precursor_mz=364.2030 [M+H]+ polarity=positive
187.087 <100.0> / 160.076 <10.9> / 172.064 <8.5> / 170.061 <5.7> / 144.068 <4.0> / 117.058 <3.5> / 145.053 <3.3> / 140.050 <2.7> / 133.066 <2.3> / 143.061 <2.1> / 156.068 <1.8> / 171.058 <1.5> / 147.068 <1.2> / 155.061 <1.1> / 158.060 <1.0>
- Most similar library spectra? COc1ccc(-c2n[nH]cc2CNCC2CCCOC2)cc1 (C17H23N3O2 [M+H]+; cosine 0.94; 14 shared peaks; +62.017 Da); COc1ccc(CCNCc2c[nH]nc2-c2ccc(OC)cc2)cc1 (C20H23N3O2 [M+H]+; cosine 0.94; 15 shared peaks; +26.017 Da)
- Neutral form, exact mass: 363.1947
- Candidate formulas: C15H30F4NO2P (+1.9 ppm), C12H26FN9OS (-2.2 ppm), C22H25N3O2 (+2.9 ppm), C19H29ClF3N (+4.6 ppm); 41 CHNOPSFCl formulas within 10 ppm
- What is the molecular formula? C22H25N3O2
- Which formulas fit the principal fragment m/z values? 187.087 C11H11N2O+, 172.064 C10H8N2O+, 170.061 C11H8NO+, 160.076 C10H10NO+, 145.053 C9H7NO+, 144.068 C9H8N2+, 117.058 C8H7N+
- Molecular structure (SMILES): COc1ccc(-c2n[nH]cc2CNCC2CCOC2c2ccccc2)cc1
- Record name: {[3-(4-methoxyphenyl)-1H-pyrazol-4-yl]methyl}({[(2R,3S)-2-phenyloxolan-3-yl]methyl})amine
- Which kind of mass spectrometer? Bruker timsTOF Pro 2
- Collision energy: 20/40/60 eV combined
- CCS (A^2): 254.0
